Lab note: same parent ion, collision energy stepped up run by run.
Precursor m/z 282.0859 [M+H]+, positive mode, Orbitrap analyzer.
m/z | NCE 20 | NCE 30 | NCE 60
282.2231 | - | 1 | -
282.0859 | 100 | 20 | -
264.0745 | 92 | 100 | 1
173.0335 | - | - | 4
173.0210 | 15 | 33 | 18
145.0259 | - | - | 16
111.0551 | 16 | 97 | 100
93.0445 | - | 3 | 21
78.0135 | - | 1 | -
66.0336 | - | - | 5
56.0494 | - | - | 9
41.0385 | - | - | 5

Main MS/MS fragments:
264.0745 C13H9F3N3+, 173.0210 C8H4F3O+, 145.0259 C7H4F3+, 93.0445 C5H5N2+
What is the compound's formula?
C13H10F3N3O
Identify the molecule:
TFAP
Translate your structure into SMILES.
Nc1ccc(NC(=O)c2ccc(C(F)(F)F)cc2)nc1
